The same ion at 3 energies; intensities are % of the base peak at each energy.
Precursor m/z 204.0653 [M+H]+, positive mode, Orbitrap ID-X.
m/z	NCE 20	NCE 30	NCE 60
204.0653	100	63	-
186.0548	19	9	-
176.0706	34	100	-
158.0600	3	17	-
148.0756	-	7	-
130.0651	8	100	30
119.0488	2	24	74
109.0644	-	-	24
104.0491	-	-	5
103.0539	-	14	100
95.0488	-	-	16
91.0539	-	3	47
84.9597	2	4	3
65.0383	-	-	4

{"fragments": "186.0548 C11H8NO2+, 176.0706 C10H10NO2+, 158.0600 C10H8NO+, 130.0651 C9H8N+, 91.0539 C7H7+", "formula": "C11H9NO3", "smiles": "Cc1ccc(-c2ocnc2C(=O)O)cc1"}
